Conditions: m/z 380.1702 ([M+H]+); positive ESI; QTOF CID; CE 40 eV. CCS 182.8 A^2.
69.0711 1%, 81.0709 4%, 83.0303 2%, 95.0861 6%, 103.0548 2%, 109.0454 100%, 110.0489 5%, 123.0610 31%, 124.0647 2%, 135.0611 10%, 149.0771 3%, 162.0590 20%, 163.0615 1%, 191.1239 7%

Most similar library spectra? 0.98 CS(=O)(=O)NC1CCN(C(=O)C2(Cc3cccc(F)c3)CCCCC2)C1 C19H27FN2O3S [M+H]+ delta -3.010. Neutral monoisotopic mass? 379.1617. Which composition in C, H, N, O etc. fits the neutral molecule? C20H26FNO3S. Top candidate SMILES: O=C(N1CC2CCS(=O)(=O)C2C1)C1(Cc2cccc(F)c2)CCCCC1.
